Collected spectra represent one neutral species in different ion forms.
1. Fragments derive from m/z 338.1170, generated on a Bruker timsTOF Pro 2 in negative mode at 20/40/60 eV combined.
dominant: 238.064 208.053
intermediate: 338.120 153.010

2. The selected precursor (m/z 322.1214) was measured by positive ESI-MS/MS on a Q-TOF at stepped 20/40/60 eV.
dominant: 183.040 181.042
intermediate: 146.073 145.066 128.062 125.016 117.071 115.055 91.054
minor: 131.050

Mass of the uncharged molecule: 339.1243 from 338.1170 as [M-H]-, 339.1247 from 322.1214 as [M+H-H2O]+.
FORMULA	C17H22ClNO4
FRAGMENTS	from the [M-H]- precursor, 238.064 C12H13ClNO2-, 208.053 C11H11ClNO-, 153.010 C8H6ClO-
NAME	N-[1-(5-chloro-2,3-dihydro-1-benzofuran-7-yl)ethyl]-2-(4-hydroxyoxan-4-yl)acetamide
SMILES	CC(NC(=O)CC1(O)CCOCC1)c1cc(Cl)cc2c1OCC2
